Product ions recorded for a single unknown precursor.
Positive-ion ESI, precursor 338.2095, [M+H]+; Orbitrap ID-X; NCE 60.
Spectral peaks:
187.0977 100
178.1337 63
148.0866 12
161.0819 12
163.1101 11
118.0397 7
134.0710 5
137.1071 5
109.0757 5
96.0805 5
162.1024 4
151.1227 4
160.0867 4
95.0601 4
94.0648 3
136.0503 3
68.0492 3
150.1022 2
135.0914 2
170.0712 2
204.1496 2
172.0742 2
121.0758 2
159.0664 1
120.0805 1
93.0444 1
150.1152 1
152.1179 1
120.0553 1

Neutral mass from [M+H]+: 338.2095 - 1.0073 = 337.2022 Da.
My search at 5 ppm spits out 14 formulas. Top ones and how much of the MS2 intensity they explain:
C15H24FN7O -1.2 ppm, 99%
C18H23N7 +2.2 ppm, 99%
C17H28ClN5 -3.3 ppm, 59%
Tied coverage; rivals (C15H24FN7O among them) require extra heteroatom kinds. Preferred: C18H23N7, +2.2 ppm, RDBE 11.
Fragment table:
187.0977 C10H11N4+, loss of C8H13N3
178.1337 C10H16N3+, loss of C8H8N4
163.1101 C9H13N3+, loss of C9H11N4
161.0819 C8H9N4+, loss of C10H15N3
148.0866 C8H10N3+, loss of C10H14N4
137.1071 C8H13N2+, loss of C10H11N5
134.0710 C7H8N3+, loss of C11H16N4
118.0397 C6H4N3+, loss of C12H20N4
109.0757 C6H9N2+, loss of C12H15N5
Substructure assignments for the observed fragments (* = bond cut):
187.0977 *CCN(CC*)c1ccn2nccc2n1
148.0866 *N(*)c1nc(C)nc(C)c1CC
137.1071 *c1nc(C)nc(C)c1CC
118.0397 *c1ccn2nccc2n1
Identification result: 5-ethyl-2,4-dimethyl-6-(4-{pyrazolo[1,5-a]pyrimidin-5-yl}piperazin-1-yl)pyrimidine (C18H23N7) with SMILES CCc1c(C)nc(C)nc1N1CCN(c2ccn3nccc3n2)CC1.
